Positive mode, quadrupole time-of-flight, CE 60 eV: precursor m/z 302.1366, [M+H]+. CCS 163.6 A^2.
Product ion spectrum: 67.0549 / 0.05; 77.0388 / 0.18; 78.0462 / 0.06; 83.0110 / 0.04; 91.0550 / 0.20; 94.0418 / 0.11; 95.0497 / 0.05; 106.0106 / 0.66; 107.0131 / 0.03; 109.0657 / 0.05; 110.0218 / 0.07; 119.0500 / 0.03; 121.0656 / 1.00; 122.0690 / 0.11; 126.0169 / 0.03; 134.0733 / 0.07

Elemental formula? C15H18F3NO2. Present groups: amide, methoxy, benzene ring, trifluoromethyl. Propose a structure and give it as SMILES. COc1ccc(C2(C(=O)NCC(F)(F)F)CCCC2)cc1.
